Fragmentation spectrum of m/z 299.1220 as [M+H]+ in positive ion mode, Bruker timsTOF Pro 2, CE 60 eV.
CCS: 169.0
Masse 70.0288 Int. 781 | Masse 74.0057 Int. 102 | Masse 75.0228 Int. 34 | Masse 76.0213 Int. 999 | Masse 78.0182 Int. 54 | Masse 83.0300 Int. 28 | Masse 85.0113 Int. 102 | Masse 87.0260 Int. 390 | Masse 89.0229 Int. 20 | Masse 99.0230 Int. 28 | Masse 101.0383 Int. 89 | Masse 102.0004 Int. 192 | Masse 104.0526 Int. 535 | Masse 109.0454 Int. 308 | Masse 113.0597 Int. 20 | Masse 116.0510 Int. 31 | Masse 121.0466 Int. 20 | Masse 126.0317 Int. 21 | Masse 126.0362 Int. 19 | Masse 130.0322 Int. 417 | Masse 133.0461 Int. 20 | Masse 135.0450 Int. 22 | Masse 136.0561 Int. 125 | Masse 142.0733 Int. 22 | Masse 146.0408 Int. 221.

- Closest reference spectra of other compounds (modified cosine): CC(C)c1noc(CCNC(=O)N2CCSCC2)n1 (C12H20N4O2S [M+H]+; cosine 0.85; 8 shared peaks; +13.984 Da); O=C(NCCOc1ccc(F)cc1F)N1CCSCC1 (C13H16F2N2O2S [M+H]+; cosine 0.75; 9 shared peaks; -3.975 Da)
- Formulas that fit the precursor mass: C14H19FN2O2S (-1.4 ppm), C12H13F3N6 (-2.2 ppm), C19H19ClO (+7.7 ppm), C11H18ClF3N4 (-8.3 ppm), C14H22N2OS2 (-8.8 ppm); 38 CHNOPSFCl formulas within 10 ppm
- What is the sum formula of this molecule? C14H19FN2O2S
- For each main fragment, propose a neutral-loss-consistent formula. 146.0408 C9H5FN+; 130.0322 C5H8NOS+; 109.0454 C7H6F+; 104.0526 C4H10NS+; 102.0004 C3H4NOS+; 87.0260 C4H7S+; 76.0213 C2H6NS+; 70.0288 C3H4NO+
- Moieties: methoxy, urea, thioether, benzene ring, aryl fluoride
- Compound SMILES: COC(CNC(=O)N1CCSCC1)c1ccc(F)cc1
